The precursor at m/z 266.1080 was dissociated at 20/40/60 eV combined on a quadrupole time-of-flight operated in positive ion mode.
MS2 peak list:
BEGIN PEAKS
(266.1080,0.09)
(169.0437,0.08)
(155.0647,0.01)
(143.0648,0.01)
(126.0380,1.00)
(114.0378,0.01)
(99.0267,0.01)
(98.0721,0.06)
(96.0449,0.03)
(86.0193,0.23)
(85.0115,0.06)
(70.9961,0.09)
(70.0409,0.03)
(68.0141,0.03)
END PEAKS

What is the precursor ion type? [M+H]+. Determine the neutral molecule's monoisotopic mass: 265.0997. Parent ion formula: C11H16N5OS+. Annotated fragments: 169.0437 C7H9N2OS+; 126.0380 C6H8NS+; 98.0721 C4H8N3+. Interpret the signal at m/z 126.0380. C6H8NS+. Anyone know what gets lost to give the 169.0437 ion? C4H7N3. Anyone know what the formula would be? C11H15N5OS. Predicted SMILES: CCn1nncc1C(=O)NCc1nc(C)c(C)s1.
